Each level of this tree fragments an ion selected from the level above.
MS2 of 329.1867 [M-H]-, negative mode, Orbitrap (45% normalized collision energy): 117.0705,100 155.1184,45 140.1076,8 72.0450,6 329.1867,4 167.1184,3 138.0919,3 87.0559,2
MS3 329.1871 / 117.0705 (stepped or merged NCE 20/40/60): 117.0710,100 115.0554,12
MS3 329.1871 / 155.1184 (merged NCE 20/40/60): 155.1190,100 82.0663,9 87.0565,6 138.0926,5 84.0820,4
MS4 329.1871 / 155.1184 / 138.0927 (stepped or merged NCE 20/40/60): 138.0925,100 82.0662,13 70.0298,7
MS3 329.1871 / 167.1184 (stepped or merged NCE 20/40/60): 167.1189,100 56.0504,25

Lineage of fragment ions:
C19H25N2O3-, minus C10H16N2O3 gives C9H9-
C19H25N2O3-, minus C11H10O2 gives C8H15N2O-, minus H3N gives C8H12NO-
C19H25N2O3-, minus C10H10O2 gives C9H15N2O-
Question: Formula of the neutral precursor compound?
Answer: C19H26N2O3
Question: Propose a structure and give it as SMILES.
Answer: CC(C(=O)NC1CCCC1)N1CC(C(=O)O)C(c2ccccc2)C1
Question: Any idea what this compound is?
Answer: rac-(3R,4S)-1-[1-(cyclopentylcarbamoyl)ethyl]-4-phenylpyrrolidine-3-carboxylic acid
